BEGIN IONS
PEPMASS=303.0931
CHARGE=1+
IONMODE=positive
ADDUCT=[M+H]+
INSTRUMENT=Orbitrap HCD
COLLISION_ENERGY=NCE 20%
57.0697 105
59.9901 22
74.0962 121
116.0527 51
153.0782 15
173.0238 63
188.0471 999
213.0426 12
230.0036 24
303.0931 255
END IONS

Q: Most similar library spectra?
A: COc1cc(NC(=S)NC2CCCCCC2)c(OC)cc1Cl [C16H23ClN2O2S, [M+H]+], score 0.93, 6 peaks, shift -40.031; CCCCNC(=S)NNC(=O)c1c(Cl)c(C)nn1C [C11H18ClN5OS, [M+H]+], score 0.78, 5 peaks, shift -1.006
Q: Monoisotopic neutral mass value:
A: 302.0856
Q: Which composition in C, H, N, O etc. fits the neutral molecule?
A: C13H19ClN2O2S
Q: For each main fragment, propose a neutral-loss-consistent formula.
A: 188.0471 C8H11ClNO2+; 173.0238 C7H8ClNO2+; 116.0527 C5H10NS+; 74.0962 C4H12N+; 57.0697 C4H9+
Q: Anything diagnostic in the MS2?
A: 57.0697 = butyl cation
Q: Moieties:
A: methoxy; aniline nitrogen; benzene ring; aryl chloride
Q: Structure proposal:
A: c1c(NC(=S)NCC(C)C)c(OC)cc(Cl)c1OC
